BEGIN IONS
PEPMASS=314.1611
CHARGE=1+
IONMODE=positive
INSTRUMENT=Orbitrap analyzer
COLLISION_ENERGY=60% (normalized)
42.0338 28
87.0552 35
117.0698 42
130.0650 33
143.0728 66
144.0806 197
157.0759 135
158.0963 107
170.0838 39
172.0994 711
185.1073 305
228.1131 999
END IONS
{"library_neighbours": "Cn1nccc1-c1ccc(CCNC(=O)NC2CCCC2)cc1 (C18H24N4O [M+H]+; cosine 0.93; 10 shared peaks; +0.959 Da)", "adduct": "[M+H]+", "candidate_formulas": "C16H19N5O2 (-0.2 ppm), C16H27NOS2 (+1.3 ppm), C13H28FNO2S2 (-2.3 ppm), C13H25F2NO3S (+4.8 ppm); 13 CHNOPSFCl formulas within 5 ppm", "formula": "C16H19N5O2", "smiles": "Cn1nccc1-c1ccc(CCNC(=O)N2CCNC2=O)cc1"}
